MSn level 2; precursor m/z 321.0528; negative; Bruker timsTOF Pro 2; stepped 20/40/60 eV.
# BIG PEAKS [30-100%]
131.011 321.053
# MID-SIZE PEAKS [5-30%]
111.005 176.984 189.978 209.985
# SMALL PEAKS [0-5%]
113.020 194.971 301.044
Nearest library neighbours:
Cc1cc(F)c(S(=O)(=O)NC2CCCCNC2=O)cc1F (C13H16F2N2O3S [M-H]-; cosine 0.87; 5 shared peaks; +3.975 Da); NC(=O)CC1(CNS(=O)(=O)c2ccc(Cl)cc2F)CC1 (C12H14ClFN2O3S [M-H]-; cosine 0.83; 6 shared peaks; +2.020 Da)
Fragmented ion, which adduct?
[M-H]-
Formula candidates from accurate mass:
C12H13F3N2O3S (+0.6 ppm), C16H15ClO5 (-2.3 ppm), C9H20ClFN2O3S2 (+4.0 ppm), C9H13Cl2FN8 (-7.3 ppm), C10H7FN8O4 (+8.2 ppm); 95 CHNOPSFCl formulas within 10 ppm
Molecular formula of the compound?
C12H13F3N2O3S
Which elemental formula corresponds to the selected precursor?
C12H12F3N2O3S-
Fragment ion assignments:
209.985 C6H3F3NO2S-; 131.011 C6H2F3-; 111.005 C6HF2-
Which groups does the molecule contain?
lactam, sulfonamide, benzene ring, aryl fluoride
In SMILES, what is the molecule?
O=C1NCCCCC1NS(=O)(=O)c1ccc(F)c(F)c1F
State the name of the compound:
2,3,4-trifluoro-N-(2-oxoazepan-3-yl)benzene-1-sulfonamide
